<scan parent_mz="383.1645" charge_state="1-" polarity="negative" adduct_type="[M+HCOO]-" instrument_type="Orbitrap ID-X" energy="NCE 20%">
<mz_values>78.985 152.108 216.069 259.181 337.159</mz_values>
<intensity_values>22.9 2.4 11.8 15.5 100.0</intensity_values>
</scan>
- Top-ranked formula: C17H26N2O3S
- Top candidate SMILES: Cc1ccc(C)c(NC(=O)CN(C2CCCCC2)S(C)(=O)=O)c1
